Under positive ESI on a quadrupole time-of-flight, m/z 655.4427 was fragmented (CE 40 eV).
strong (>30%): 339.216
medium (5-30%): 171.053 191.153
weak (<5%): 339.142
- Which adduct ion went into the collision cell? [2M+Na]+
- what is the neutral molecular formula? C18H28N4O
- Assign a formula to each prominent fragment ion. 339.216 C18H28N4NaO+; 191.153 C10H20N2Na+; 171.053 C8H8N2NaO+
- SMILES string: Cc1ccc(NC(=O)N2CCC(CN3CCCCC3)C2)c(C)n1
